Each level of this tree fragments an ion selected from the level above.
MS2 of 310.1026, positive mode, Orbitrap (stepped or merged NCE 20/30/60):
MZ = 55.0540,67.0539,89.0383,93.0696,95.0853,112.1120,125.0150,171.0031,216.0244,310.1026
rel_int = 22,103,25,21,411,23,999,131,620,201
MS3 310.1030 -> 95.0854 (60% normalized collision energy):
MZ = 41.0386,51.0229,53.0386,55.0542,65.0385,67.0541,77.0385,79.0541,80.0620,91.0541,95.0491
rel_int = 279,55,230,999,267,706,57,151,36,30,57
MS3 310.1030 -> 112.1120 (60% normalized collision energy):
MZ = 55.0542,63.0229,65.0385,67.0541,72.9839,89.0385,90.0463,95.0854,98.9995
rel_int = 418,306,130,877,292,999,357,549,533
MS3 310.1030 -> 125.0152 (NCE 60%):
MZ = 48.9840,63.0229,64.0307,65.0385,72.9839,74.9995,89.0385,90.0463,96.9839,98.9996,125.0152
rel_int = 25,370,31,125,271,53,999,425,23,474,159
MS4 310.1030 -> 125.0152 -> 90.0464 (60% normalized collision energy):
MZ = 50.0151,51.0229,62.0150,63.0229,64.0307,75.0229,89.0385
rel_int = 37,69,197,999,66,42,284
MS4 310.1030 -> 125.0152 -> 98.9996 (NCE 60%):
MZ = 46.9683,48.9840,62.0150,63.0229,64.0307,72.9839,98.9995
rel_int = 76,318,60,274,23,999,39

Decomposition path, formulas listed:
C16H21ClNOS+ -(C9H10ClNOS)-> C7H11+
C16H21ClNOS+ -(C9H7ClOS)-> C7H14N+
C16H21ClNOS+ -(C9H15NOS)-> C7H6Cl+ -(Cl)-> C7H6+
C16H21ClNOS+ -(C9H15NOS)-> C7H6Cl+ -(C2H2)-> C5H4Cl+
- Which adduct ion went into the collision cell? [M+H]+
- What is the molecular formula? C16H20ClNOS
- Deduced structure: O=C(CSCc1ccccc1Cl)NC1CC2CCC1C2
